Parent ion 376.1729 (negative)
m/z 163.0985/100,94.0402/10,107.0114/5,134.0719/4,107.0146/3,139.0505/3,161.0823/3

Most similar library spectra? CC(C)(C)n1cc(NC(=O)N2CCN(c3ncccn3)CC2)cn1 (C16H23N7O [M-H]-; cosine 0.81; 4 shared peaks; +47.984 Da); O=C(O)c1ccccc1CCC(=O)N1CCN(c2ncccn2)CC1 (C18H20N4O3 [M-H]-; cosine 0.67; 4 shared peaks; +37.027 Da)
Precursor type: [M+HCOO]-
Calculate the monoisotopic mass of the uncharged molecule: 331.1757
Top-ranked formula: C15H21N7O2
Output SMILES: c1c(NC(=O)N2CCN(c3ncccn3)CC2)cnn1CCOC
Which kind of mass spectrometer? Bruker timsTOF Pro 2
Collision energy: 40 eV
Collision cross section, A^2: 273.7
